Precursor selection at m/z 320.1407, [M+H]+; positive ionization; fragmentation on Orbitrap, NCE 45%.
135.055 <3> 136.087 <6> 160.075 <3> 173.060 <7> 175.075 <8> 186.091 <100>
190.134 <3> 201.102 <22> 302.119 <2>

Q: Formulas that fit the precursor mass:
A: C16H18FN3O3 (+0.6 ppm), C17H22NO3P (-1.0 ppm), C12H22F4NO2P (+3.1 ppm), C19H17N3O2 (+4.2 ppm), C13H25ClF3NS (-4.4 ppm); 22 CHNOPSFCl formulas within 5 ppm
Q: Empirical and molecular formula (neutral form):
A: C16H18FN3O3
Q: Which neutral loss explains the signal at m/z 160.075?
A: C6H9FN2O2
Q: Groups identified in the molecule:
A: amide; benzene ring; pyrimidine; aryl fluoride
Q: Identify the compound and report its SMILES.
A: Cc1ccc(NC(=O)CCc2c(C)[nH]c(=O)n(C)c2=O)cc1F
